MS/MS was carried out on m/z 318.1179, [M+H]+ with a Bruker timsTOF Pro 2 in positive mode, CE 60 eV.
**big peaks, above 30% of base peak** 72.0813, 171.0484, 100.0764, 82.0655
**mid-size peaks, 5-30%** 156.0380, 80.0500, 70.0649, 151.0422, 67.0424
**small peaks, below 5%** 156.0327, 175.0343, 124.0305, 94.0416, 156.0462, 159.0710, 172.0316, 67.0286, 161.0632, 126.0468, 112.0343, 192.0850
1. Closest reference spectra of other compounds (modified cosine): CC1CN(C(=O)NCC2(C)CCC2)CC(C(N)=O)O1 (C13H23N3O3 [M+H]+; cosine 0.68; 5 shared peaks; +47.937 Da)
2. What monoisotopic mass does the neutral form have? 317.1100
3. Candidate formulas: C13H19NO8 (-1.4 ppm), C12H14F3N5O2 (+2.1 ppm), C17H17ClFN3 (+3.5 ppm), C10H25ClN3O2PS (+4.0 ppm), C8H21FN5O3PS (+6.1 ppm); 47 CHNOPSFCl formulas within 10 ppm
4. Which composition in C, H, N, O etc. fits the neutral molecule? C12H14F3N5O2
5. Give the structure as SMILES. CC1CNCC(c2nc(-c3cn(C)nc3C(F)(F)F)no2)O1
